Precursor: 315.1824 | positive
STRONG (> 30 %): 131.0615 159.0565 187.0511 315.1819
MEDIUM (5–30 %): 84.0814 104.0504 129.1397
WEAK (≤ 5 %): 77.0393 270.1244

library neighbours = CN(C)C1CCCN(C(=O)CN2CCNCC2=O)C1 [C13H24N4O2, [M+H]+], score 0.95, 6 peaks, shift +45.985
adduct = [M+H]+
candidate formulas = C11H28Cl2N6 (-0.4 ppm), C17H22N4O2 (+2.7 ppm), C12H23ClN8 (+5.4 ppm), C16H26O6 (+7.0 ppm), C12H20F2N8 (-8.8 ppm); 27 CHNOPSFCl formulas within 10 ppm
formula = C17H22N4O2
precursor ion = C17H23N4O2+
smiles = CN(C)C1CCCN(C(=O)Cn2c(=O)cnc3ccccc32)C1
instrument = Bruker timsTOF Pro 2
collision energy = 20/40/60 eV combined
